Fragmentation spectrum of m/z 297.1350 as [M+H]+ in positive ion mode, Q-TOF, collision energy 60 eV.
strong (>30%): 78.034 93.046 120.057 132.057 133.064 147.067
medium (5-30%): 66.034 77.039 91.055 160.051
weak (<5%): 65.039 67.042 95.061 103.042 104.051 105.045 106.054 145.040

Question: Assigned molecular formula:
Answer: C16H16N4O2
Question: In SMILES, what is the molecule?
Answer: Cc1cccc(OCC(=O)NCc2nnc3ccccn23)c1
Question: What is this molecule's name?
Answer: 2-(3-methylphenoxy)-N-({[1,2,4]triazolo[4,3-a]pyridin-3-yl}methyl)acetamide
